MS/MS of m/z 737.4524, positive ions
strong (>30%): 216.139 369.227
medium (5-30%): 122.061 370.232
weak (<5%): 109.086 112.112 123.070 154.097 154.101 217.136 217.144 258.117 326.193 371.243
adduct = [2M+H]+
formula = C21H28N4O2
fragments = 369.227 C21H29N4O2+; 216.139 C14H18NO+; 122.061 C7H8NO+
groups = amide, tertiary amine, benzene ring, piperidine, pyrazole
smiles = Cc1nn(C)cc1CC(=O)NC1CC2(CCN(C)CC2)Oc2ccccc21
instrument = Bruker timsTOF Pro 2
collision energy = stepped 20/40/60 eV
ccs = 279.7
